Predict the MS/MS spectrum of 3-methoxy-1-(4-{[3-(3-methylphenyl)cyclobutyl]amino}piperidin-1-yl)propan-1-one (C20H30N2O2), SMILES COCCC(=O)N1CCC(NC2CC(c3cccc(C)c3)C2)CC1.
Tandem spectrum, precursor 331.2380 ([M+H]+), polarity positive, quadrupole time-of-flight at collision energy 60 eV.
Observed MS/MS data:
105.0705 (100),
130.0781 (62),
129.0703 (50),
115.0548 (48),
128.0625 (29),
91.0550 (28),
117.0704 (26),
84.0815 (22),
145.1018 (15),
103.0549 (12),
77.0394 (11),
79.0550 (11),
127.0551 (8),
143.0860 (8)
